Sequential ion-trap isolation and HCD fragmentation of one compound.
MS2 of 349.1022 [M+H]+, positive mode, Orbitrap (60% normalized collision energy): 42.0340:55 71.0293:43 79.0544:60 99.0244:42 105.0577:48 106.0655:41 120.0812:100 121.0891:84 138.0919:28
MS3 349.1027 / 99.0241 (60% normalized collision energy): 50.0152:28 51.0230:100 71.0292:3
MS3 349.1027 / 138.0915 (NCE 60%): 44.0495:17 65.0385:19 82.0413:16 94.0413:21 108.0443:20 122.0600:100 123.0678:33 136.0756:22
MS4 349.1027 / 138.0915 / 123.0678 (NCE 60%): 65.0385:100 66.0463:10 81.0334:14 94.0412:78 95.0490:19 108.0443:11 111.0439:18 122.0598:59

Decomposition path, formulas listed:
C14H19F2N2O4S+, minus C9H15FN2O3S gives C5H4FO+
FORMULA	C14H18F2N2O4S
SMILES	C1CC(F)(F)C(C(=O)O)CN1S(=O)(=O)c1cccc(N(C)C)c1
